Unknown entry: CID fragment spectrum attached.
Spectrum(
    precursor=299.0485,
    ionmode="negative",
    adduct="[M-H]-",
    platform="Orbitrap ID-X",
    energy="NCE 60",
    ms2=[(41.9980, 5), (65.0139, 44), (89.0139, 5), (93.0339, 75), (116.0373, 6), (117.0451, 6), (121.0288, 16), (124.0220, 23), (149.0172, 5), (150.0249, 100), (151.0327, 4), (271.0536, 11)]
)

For [M-H]- the neutral molecule weighs 299.0485 + 1.0073 = 300.0558.
Against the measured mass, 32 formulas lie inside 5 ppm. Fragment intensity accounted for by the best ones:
C9H13N6O2PS -0.2 ppm, 96%
C10H12F4N2O2S +0.7 ppm, 96%
C15H12N2O3S -3.6 ppm, 100%
Going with C15H12N2O3S here - most fragments fit it, -3.6 ppm off, RDBE 11.
Interpretation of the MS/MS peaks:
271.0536 C14H11N2O2S-, loss of carbon monoxide (CO)
151.0327 C7H7N2S-, loss of C8H4O3
150.0249 C7H6N2S-, loss of C8H5O3
149.0172 C7H5N2S-, loss of C8H6O3
124.0220 C6H6NS-, loss of C9H5NO3
121.0288 C7H5O2-, loss of C8H6N2OS
93.0339 C6H5O-, loss of C9H6N2O2S
41.9980 CNO-, loss of C14H11NO2S; cyanate
Hence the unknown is C(#N)c1c(NC(=O)c2ccc3c(c2)OCO3)sc(C)c1C, corresponding to C15H12N2O3S.
